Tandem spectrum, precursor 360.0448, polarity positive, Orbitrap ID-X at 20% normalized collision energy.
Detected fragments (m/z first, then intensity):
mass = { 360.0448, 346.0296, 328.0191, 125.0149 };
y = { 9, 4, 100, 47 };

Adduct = [M+H]+
Formula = C18H14ClNO3S
Fragments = 346.0296 C17H13ClNO3S+; 328.0191 C17H11ClNO2S+; 125.0149 C7H6Cl+
Neutral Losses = CH4O (methanol) to 328.0191
Diagnostic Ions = 125.0149 = chlorobenzyl
Rdbe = 12
Name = methyl 2-{[(2-chlorophenyl)methyl]sulfanyl}-4-oxo-1,4-dihydroquinoline-3-carboxylate
Smiles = c12ccccc1C(=O)C(C(=O)OC)C(SCc1ccccc1Cl)=N2
